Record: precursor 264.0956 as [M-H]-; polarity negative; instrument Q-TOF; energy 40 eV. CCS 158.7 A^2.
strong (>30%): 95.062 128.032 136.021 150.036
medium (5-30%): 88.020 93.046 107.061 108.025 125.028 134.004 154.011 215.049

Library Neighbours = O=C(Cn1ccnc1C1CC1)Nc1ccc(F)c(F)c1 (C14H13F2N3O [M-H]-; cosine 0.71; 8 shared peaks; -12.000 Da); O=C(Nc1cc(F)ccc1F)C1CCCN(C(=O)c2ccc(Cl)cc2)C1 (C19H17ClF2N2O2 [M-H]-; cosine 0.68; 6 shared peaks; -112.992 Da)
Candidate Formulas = C5H15ClF3N7 (-0.3 ppm), C13H13F2N3O (+0.8 ppm), C7H15F4N3O3 (-7.8 ppm), C7H16ClN7O2 (-9.5 ppm); 16 CHNOPSFCl formulas within 10 ppm
Formula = C13H13F2N3O
Precursor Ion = C13H12F2N3O-
Smiles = CCc1nccn1CC(=O)Nc1cc(F)ccc1F
